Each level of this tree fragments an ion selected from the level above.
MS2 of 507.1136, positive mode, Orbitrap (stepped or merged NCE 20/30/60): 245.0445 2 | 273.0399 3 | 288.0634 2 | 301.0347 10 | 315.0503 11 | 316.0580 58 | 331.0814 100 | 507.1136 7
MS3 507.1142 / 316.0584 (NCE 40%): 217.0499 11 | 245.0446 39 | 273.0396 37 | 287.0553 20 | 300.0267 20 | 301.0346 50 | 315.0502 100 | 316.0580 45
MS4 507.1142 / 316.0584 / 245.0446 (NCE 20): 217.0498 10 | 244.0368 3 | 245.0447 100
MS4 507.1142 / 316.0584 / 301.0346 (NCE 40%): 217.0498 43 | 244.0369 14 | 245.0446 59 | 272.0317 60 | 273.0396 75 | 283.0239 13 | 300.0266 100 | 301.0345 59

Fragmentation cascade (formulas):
C23H23O13+, minus C7H11O6 gives C16H12O7+, minus C3H3O2 gives C13H9O5+
C23H23O13+, minus C7H11O6 gives C16H12O7+, minus CH3 gives C15H9O7+
Q: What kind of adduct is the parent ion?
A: [M+H]+
Q: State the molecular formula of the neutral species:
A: C23H22O13
Q: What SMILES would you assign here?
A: COc1cc(-c2oc3cc(OC4OC(C(=O)O)C(O)C(O)C4O)cc(O)c3c(=O)c2OC)ccc1O
